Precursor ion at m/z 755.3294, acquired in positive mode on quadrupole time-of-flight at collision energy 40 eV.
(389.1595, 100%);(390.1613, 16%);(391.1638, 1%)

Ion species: [2M+Na]+
What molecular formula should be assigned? C20H22N4O3
Assigned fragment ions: 389.1595 C20H22N4NaO3+
